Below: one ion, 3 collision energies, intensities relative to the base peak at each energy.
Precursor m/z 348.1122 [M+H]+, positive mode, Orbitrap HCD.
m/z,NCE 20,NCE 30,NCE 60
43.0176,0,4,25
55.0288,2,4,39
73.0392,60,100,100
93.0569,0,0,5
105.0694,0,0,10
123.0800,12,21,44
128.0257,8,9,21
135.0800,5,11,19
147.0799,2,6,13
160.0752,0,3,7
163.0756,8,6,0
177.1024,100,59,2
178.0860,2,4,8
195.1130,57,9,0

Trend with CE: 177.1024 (C10H13N2O+) dominant early, 73.0392 (C2H5N2O+) dominant late.
1. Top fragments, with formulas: 195.1130 C10H15N2O2+; 177.1024 C10H13N2O+; 147.0799 C10H11O+; 135.0800 C9H11O+; 128.0257 C6H7ClN+; 123.0800 C8H11O+; 105.0694 C8H9+; 73.0392 C2H5N2O+
2. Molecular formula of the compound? C17H18ClN3O3
3. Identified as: N-(3-chlorophenyl)-2-[(2,3-dimethylphenoxy)acetyl]hydrazinecarboxamide
4. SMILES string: Cc1cccc(OCC(=O)NNC(=O)Nc2cccc(Cl)c2)c1C
